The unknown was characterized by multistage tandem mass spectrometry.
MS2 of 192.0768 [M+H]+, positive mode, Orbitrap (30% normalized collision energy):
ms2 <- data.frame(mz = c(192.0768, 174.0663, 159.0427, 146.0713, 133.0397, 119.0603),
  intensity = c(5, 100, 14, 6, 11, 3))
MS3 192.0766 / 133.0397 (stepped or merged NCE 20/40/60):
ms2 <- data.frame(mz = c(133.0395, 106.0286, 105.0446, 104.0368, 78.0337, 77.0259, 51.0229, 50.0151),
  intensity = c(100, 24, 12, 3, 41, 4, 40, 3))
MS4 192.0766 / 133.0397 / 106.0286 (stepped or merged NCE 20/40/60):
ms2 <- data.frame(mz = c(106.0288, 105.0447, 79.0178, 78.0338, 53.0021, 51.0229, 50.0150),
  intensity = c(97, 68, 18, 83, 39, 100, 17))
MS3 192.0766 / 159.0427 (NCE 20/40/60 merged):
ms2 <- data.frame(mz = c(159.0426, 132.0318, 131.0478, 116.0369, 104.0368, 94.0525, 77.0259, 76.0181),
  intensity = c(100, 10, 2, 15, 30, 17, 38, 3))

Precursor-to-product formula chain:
C9H10N3O2+, minus C2H5NO gives C7H5N2O+, minus CHN gives C6H4NO+
C9H10N3O2+, minus CH5O gives C8H5N3O+
FORMULA: C9H9N3O2
SMILES: Cn1cc(-c2c[nH]cc2C(=O)O)cn1
